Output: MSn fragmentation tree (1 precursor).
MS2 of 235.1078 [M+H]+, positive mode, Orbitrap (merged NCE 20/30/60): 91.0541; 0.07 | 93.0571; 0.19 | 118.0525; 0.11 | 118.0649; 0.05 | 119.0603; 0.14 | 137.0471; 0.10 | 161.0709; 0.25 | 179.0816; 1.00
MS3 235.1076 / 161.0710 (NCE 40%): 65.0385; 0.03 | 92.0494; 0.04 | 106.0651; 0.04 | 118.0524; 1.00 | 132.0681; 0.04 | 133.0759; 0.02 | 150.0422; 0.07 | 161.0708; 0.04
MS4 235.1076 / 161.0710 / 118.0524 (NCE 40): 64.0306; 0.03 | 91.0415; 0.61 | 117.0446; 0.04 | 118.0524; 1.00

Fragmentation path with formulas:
C12H15N2O3+, minus C3H6O2 gives C9H9N2O+, minus C2H3O gives C7H6N2+
formula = C12H14N2O3
smiles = CC1Nc2ccc(C(=O)O)cc2NC(=O)C1C
